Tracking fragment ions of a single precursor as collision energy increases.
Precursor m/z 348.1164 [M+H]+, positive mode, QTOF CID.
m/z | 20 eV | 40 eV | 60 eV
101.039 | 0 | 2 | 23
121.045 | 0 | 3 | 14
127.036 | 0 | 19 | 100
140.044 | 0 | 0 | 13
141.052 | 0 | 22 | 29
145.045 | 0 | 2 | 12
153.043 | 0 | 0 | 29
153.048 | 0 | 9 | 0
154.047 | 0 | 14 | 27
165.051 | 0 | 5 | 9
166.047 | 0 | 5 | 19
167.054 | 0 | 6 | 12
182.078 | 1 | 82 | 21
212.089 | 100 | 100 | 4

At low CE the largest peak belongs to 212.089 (C11H12F2NO+); by high CE, 127.036 (C7H5F2+) is largest.
1. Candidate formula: C17H15F2N3O3
2. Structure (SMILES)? Fc1ccc(C2CN(Cc3nnc(-c4ccco4)o3)CCO2)cc1F
